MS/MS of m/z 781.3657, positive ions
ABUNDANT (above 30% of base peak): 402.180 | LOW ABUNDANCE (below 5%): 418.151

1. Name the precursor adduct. [2M+Na]+
2. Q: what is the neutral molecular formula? C22H25N3O3
3. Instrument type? Bruker timsTOF Pro 2
4. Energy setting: 20 eV
5. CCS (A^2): 264.8
